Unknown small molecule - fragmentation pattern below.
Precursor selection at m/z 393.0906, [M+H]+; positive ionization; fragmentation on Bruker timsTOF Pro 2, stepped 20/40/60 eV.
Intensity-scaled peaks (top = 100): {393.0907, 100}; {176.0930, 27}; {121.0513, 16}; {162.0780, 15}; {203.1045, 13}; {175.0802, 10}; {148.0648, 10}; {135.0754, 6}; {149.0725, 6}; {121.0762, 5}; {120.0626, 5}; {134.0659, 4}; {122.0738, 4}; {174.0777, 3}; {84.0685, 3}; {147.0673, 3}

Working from [M+H]+: M = 393.0906 - 1.0073 = 392.0833 Da.
formula_candidates=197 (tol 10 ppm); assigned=C16H17ClN6O2S; error=+2.8 ppm; rdbe=11
Working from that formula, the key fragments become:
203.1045 C9H11N6+, loss of C7H7ClO2S
176.0930 C8H10N5+, loss of C8H8ClNO2S
174.0777 C8H8N5+, loss of C8H10ClNO2S
162.0780 C7H8N5+, loss of C9H10ClNO2S
121.0513 C5H5N4+, loss of C11H13ClN2O2S
84.0685 C4H8N2+, loss of C12H10ClN4O2S
Bond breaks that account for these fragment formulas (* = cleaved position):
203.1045 *N1CCN(c2ccc3nncn3n2)CC1
121.0513 *c1ccc2nncn2n1
84.0685 *N1CCN(*)CC1
ID: n1c(N2CCN(S(=O)(=O)c3ccc(Cl)cc3C)CC2)ccc2nncn12  FORMULA: C16H17ClN6O2S
